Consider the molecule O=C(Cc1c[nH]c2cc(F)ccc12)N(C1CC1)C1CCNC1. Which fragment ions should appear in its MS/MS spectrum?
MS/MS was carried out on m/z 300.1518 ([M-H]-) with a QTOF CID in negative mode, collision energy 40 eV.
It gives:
S, over 30% | 147.0484 [C9H6FN-],160.0565 [C10H7FN-],175.0437 [C10H6FNO-]
M, 5 to 30% | 123.0550 [C6H7N2O-],125.0717 [C6H9N2O-],134.0402 [C8H5FN-],146.0403 [C9H5FN-],174.0334,188.0934,300.1528 [C17H19FN3O-]
W, up to 5% | 96.0450 [C5H6NO-],126.0337 [C9H4N-],127.0908,174.0743
